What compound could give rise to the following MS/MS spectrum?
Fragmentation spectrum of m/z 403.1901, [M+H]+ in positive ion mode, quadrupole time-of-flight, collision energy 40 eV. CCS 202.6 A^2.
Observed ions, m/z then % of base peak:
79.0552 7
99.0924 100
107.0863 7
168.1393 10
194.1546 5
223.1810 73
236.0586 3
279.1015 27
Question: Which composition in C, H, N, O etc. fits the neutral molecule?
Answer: C21H27ClN4O2
Question: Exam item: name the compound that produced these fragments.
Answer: 6-chloro-2-{[4-(3-cyclopentylpropanoyl)piperazin-1-yl]methyl}-3,4-dihydroquinazolin-4-one
Question: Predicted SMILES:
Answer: [nH]1c(CN2CCN(C(=O)CCC3CCCC3)CC2)nc2ccc(Cl)cc2c1=O
